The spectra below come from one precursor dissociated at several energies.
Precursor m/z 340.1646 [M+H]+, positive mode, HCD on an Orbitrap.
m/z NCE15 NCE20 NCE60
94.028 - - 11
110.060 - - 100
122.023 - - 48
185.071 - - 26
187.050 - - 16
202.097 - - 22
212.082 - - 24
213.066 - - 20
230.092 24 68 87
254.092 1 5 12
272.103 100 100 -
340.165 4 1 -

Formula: C19H21N3O3
Smiles: CC(=O)Nc1cccc(NC(=O)c2ccnc(OC3CCCC3)c2)c1
